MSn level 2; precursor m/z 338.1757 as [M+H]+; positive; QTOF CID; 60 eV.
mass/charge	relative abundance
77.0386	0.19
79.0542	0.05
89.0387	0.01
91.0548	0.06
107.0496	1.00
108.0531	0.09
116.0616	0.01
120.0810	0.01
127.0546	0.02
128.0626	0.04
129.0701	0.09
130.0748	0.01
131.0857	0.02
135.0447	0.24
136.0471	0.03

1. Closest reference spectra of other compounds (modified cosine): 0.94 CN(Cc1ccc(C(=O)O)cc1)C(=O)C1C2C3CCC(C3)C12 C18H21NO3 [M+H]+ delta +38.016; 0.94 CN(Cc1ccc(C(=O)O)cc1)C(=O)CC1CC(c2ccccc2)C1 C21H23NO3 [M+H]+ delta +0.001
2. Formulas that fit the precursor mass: C21H23NO3 (+1.9 ppm), C11H21F2N7O3 (+3.1 ppm), C16H32ClNS2 (+5.8 ppm); 36 CHNOPSFCl formulas within 10 ppm
3. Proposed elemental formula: C21H23NO3
4. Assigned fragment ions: 135.0447 C8H7O2+, 129.0701 C10H9+, 128.0626 C10H8+, 107.0496 C7H7O+, 91.0548 C7H7+, 79.0542 C6H7+, 77.0386 C6H5+
5. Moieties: carboxylic acid, amide, benzene ring
6. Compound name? 4-{[N-methyl-2-(1,2,3,4-tetrahydronaphthalen-2-yl)acetamido]methyl}benzoic acid
7. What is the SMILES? CN(Cc1ccc(C(=O)O)cc1)C(=O)CC1CCc2ccccc2C1
